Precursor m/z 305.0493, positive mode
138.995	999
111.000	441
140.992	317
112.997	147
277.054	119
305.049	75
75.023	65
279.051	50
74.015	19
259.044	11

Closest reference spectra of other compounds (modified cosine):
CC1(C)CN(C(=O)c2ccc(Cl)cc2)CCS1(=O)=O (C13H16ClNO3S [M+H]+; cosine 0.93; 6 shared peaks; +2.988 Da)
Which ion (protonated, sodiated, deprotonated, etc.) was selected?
[M+H]+
Possible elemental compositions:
C15H10ClFN2O2 (+1.8 ppm), C14H10FN2O3P (+2.4 ppm), C12H14Cl2F4 (+3.8 ppm), C10H12F4O4S (+9.1 ppm); 70 CHNOPSFCl formulas within 10 ppm
Which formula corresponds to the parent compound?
C15H10ClFN2O2
Write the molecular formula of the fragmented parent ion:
C15H11ClFN2O2+
For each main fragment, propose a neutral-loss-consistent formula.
277.054 C14H11ClFN2O+; 138.995 C7H4ClO+; 111.000 C6H4Cl+
So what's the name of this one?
4-(4-chlorobenzoyl)-8-fluoro-1,2,3,4-tetrahydroquinoxalin-2-one
Deduced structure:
O=C1CN(C(=O)c2ccc(Cl)cc2)c2cccc(F)c2N1
Instrument:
Bruker timsTOF Pro 2
Collision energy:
20/40/60 eV combined
CCS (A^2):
165.2
